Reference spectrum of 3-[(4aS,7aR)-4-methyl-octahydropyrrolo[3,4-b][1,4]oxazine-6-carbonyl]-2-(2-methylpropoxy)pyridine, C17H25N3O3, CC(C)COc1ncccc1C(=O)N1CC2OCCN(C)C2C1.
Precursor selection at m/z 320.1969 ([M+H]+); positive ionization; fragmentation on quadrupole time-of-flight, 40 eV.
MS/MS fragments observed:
- major (above 30% of base peak): 122.024
- moderate (5-30%): 94.029 / 143.119
- minor (below 5%): 126.092 / 178.087
Ion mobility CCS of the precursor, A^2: 182.0
